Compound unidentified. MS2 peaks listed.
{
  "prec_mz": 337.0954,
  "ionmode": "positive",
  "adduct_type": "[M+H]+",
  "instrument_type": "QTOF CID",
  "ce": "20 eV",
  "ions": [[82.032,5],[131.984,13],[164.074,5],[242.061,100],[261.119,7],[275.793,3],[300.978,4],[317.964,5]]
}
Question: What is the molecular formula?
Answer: C16H17ClN2O4
Question: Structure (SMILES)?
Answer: COC1CC(COc2cccnc2)N(C(=O)c2ccoc2Cl)C1
